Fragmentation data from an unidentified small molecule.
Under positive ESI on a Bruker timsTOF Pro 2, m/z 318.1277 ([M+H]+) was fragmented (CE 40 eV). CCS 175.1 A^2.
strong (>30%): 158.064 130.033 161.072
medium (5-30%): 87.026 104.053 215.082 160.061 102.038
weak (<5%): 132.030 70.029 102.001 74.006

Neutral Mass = 317.1198
Precursor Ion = C16H20N3O2S+
Fragments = 161.072 C9H9N2O+, 158.064 C7H12NOS+, 130.033 C5H8NOS+
Formula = C16H19N3O2S
Rdbe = 9
Groups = amide; thioether; benzene ring; pyrimidine
Smiles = C(=O)(CCn1cnc2c(C)cccc2c1=O)N1CCSCC1
Name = 8-methyl-3-[3-oxo-3-(thiomorpholin-4-yl)propyl]-3,4-dihydroquinazolin-4-one
